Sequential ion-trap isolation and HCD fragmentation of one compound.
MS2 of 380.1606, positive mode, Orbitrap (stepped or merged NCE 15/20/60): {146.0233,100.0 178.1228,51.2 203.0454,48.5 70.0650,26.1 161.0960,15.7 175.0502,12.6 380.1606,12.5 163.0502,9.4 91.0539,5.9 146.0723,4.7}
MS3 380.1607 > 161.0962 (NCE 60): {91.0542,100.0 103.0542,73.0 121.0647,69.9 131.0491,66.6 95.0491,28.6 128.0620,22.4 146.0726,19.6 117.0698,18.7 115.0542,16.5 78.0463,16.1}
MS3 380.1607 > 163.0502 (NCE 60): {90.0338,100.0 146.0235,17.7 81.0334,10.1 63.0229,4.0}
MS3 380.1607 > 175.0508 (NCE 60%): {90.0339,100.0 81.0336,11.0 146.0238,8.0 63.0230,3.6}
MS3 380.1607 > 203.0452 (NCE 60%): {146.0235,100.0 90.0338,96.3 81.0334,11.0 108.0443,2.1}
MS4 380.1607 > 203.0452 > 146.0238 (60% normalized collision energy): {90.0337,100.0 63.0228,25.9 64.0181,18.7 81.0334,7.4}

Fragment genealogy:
C21H22N3O4+ -(C10H9N3O3)-> C11H13O+
C21H22N3O4+ -(C13H15NO2)-> C8H7N2O2+
C21H22N3O4+ -(C12H15NO2)-> C9H7N2O2+
C21H22N3O4+ -(C11H15NO)-> C10H7N2O3+ -(C2H3NO)-> C8H4NO2+
adduct	[M+H]+
formula	C21H21N3O4
smiles	[nH]1c(=O)n(CC(=O)N2CCCC2c2ccc(OC)cc2)c(=O)c2ccccc12
